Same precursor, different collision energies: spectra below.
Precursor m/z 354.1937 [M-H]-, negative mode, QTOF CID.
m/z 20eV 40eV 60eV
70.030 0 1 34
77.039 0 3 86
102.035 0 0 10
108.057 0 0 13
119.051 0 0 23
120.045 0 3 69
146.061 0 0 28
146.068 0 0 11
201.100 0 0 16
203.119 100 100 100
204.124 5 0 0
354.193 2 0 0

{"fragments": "203.119 C12H15N2O-; 146.061 C9H8NO-; 120.045 C7H6NO-; 119.051 C8H7O-; 108.057 C5H6N3-; 102.035 C7H4N-; 77.039 C6H5-; 70.030 C3H4NO-", "formula": "C19H25N5O2", "smiles": "CC(C)n1cc(NC(=O)N2CCC(NC(=O)c3ccccc3)CC2)cn1"}
